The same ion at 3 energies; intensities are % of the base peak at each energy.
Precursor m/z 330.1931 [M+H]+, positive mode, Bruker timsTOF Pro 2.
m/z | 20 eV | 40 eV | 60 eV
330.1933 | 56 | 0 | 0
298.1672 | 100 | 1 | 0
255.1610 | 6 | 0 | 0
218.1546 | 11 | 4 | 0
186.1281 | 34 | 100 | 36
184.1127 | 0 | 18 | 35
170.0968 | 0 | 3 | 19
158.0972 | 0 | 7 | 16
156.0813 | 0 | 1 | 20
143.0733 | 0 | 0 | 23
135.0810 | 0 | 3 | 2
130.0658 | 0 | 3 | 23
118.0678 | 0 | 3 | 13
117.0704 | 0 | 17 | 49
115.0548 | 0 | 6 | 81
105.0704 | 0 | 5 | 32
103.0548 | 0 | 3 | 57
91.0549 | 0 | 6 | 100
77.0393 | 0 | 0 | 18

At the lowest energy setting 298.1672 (C16H20N5O+) is the base peak; at the highest, 91.0549 (C7H7+) is.
1. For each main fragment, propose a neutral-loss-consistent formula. 298.1672 C16H20N5O+; 218.1546 C14H20NO+; 186.1281 C13H16N+; 184.1127 C13H14N+; 170.0968 C12H12N+; 158.0972 C11H12N+; 156.0813 C11H10N+; 143.0733 C10H9N+
2. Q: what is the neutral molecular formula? C17H23N5O2
3. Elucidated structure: C(N)(=O)c1ncn(C2CCCN(CC(OC)c3ccccc3)C2)n1
